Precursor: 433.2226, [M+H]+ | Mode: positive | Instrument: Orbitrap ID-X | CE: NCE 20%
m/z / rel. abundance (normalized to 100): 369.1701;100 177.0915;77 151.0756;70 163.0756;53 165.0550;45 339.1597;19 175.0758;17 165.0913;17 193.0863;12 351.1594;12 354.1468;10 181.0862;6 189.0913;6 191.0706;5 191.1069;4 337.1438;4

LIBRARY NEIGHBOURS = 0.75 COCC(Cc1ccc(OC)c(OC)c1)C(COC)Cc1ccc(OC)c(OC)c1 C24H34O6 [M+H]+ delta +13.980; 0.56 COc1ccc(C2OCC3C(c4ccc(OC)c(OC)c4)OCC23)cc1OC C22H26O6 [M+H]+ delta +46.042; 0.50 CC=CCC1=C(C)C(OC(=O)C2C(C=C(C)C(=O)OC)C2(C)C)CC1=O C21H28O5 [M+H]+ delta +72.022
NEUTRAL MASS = 432.2148
FORMULA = C24H32O7
FRAGMENTS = 369.1701 C22H25O5+, 339.1597 C21H23O4+, 177.0915 C11H13O2+, 175.0758 C11H11O2+, 165.0913 C10H13O2+, 165.0550 C9H9O3+, 163.0756 C10H11O2+, 151.0756 C9H11O2+
NP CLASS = Shikimates and Phenylpropanoids / Lignans
SMILES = COCC(Cc1ccc(OC)c(OC)c1)C(COC)Cc1cc(OC)c2c(c1)OCO2
NAME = Niranthin
MAIN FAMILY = Phyllanthaceae
